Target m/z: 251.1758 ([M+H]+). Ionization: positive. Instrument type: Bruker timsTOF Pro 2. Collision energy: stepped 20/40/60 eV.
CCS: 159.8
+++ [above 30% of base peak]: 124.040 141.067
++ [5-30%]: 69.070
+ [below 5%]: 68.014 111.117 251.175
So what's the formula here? C14H22N2O2. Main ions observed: 141.067 C6H9N2O2+, 124.040 C6H6NO2+, 69.070 C5H9+. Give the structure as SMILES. CCc1ocnc1C(=O)NC1CCCC(C)CC1.
